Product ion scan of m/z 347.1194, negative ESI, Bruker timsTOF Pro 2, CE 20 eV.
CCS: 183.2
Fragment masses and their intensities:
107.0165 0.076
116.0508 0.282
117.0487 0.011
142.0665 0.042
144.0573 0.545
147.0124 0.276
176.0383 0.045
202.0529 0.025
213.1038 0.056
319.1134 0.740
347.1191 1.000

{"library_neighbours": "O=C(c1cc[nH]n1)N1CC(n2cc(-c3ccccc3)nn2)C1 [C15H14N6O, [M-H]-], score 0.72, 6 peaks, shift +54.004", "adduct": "[M-H]-", "formula": "C16H20N4O3S", "fragments": "176.0383 C6H10NO3S-; 147.0124 C5H7O3S-; 144.0573 C8H6N3-; 107.0165 C3H7O2S-", "smiles": "CC(C)S(=O)(=O)CC(=O)N1CC(n2cc(-c3ccccc3)nn2)C1"}
